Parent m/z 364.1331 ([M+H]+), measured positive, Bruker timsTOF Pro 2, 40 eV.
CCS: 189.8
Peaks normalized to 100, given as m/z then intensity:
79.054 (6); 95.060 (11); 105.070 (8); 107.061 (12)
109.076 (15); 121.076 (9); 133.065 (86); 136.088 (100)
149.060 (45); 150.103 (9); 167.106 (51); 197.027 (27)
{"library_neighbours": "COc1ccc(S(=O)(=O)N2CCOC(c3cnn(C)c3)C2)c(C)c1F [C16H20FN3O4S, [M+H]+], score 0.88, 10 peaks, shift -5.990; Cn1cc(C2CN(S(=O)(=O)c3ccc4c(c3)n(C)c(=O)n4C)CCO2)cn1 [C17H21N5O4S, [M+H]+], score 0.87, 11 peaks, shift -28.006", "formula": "C17H21N3O4S", "smiles": "CC1Cc2cc(S(=O)(=O)N3CCOC(c4cnn(C)c4)C3)ccc2O1"}
